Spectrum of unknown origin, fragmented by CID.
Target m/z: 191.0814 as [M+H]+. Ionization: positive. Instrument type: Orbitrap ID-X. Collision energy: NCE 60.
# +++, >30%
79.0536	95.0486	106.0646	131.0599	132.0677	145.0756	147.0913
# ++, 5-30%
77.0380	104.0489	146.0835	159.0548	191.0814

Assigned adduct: [M+H]+. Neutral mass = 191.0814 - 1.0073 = 190.0741 Da.
Formula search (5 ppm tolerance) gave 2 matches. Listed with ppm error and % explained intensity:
C10H10N2O2 -0.5 ppm, 100%
C5H11ClN6 +4.0 ppm, 0%
m/z 145.0756 unexplained by C5H11ClN6; explained by C10H10N2O2 as C9H9N2+.
Looks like C10H10N2O2 is the answer: fragments fit, -0.5 ppm, RDBE 7.
Annotated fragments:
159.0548 C9H7N2O+, loss of CH4O
147.0913 C9H11N2+, loss of carbon dioxide (CO2)
145.0756 C9H9N2+, loss of formic acid (or H2O + CO) (CH2O2)
132.0677 C8H8N2+, loss of C2H3O2
131.0599 C8H7N2+, loss of C2H4O2
Which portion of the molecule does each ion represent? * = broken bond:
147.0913 *c1ccc2nc(C)n(C)c2c1
145.0756 *c1ccc2nc(C)n(C)c2c1
We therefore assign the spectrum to Cc1nc2ccc(C(=O)O)cc2n1C, a compound of formula C10H10N2O2.
